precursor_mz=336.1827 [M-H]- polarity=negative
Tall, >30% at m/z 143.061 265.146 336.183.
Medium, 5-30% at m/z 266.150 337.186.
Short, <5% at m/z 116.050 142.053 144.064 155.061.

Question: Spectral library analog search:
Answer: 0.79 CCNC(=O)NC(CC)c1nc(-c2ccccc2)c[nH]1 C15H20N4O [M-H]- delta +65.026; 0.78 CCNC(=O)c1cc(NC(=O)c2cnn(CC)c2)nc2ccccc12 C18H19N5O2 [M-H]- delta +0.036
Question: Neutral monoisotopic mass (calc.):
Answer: 337.1903
Question: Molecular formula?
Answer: C19H23N5O
Question: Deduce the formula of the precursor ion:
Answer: C19H22N5O-
Question: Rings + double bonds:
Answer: 11
Question: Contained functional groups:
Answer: amide, benzene ring, pyridine, pyrazole
Question: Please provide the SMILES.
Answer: CCc1nn(C)cc1CNc1cc(C(=O)NCC)c2ccccc2n1
Question: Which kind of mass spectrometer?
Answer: Bruker timsTOF Pro 2
Question: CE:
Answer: stepped 20/40/60 eV
Question: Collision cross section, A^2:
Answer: 187.2
